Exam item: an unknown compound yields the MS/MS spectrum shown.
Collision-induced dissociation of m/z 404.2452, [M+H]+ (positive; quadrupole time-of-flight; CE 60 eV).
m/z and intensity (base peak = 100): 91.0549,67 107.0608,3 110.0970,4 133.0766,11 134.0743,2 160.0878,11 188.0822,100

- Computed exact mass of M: 403.2372
- What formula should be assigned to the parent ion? C24H30N5O+
- Give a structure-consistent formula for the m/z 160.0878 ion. C9H10N3+
- What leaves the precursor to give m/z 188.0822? C14H20N2
- Which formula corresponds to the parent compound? C24H29N5O
- Annotated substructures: amide; tertiary amine; benzene ring; pyrrolidine; pyrazole; pyrimidine
- Output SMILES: Cc1cc(C)n2nc(C)c(C(=O)N3CCC4(CCN(Cc5ccccc5)C4)C3)c2n1
